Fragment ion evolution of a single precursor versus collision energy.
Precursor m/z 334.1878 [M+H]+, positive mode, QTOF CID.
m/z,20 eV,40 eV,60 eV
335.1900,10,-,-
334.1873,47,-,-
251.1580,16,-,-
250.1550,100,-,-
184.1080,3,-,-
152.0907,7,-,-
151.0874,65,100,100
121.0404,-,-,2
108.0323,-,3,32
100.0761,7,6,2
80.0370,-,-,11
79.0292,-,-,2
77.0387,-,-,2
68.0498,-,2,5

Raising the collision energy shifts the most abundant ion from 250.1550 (C13H20N3O2+) to 151.0874 (C8H11N2O+).
FORMULA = C16H23N5O3
SMILES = COC1CC(c2nc(C)no2)N(C(=O)c2cc(CC(C)C)n[nH]2)C1
NAME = 5-[(2R,4S)-4-methoxy-1-[3-(2-methylpropyl)-1H-pyrazole-5-carbonyl]pyrrolidin-2-yl]-3-methyl-1,2,4-oxadiazole
